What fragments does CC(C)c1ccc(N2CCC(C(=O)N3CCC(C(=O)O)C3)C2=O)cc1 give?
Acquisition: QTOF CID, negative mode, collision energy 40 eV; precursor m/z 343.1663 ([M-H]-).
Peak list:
+++ (>30%):
114.0561
++ (5-30%):
174.1282; 202.1238
